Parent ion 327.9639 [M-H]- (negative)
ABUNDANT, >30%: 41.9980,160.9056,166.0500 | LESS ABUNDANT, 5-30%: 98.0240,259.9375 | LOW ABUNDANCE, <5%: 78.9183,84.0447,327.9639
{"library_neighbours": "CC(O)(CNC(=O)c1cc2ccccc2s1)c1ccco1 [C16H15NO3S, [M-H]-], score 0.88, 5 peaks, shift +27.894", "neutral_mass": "328.9721", "formula": "C12H12BrNO3S", "precursor_ion": "C12H11BrNO3S-", "fragments": "166.0500 C8H8NO3-, 160.9056 C4H2BrS-, 41.9980 CNO-", "diagnostic_ions": "78.9183 = bromide, 41.9980 = cyanate", "smiles": "CC(O)(CNC(=O)c1cc(Br)cs1)c1ccco1", "instrument": "Orbitrap ID-X", "collision_energy": "NCE 30%"}
